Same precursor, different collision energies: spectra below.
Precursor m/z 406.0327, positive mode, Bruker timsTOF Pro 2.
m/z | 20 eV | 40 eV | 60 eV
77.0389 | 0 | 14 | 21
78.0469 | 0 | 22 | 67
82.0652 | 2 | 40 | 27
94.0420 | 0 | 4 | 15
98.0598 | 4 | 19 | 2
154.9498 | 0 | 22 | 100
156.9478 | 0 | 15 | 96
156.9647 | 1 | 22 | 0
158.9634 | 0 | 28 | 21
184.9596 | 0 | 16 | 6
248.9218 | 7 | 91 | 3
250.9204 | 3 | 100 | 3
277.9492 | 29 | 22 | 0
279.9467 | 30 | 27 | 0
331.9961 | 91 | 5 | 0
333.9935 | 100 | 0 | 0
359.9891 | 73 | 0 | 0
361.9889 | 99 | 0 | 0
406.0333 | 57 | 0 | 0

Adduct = [M+H]+
Fragments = 359.9891 C13H15BrNO4S+; 331.9961 C12H15BrNO3S+; 277.9492 C8H9BrNO3S+; 248.9218 C7H6BrO3S+; 184.9596 C7H6BrO+; 156.9647 C6H6Br+; 154.9498 C6H4Br+; 98.0598 C5H8NO+
Formula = C15H20BrNO5S
Smiles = CCOC(=O)C1CCN(S(=O)(=O)c2cc(Br)ccc2OC)CC1
